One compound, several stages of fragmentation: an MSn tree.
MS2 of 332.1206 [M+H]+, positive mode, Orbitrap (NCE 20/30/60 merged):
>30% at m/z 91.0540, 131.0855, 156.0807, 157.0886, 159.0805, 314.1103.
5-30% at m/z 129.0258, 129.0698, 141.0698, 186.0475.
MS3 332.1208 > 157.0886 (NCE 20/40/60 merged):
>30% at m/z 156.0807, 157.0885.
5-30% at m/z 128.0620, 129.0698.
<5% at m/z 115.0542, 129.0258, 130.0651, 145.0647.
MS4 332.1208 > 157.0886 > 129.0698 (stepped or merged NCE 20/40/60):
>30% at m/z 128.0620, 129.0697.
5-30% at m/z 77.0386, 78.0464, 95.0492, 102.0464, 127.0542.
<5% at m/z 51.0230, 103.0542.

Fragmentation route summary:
C17H16F2N3O2+ -(C6H5F2N2O2)-> C11H11N+ -(CH2N)-> C10H9+
Formula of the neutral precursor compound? C17H15F2N3O2
Enter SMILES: O=C(c1cc(C(F)F)ncn1)N1CCC2(C1)OCc1ccccc12
